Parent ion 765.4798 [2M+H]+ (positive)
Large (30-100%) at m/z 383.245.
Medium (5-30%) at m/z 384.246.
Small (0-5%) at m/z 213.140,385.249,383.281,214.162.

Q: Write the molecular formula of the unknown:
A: C22H30N4O2
Q: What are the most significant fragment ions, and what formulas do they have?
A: 383.245 C22H31N4O2+; 213.140 C14H17N2+
Q: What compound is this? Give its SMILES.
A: CC(=O)NC1CCCN(C(=O)CN2CCC(c3c[nH]c4ccccc34)CC2)C1
Q: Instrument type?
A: Bruker timsTOF Pro 2
Q: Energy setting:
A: 40 eV
Q: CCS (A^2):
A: 279.1
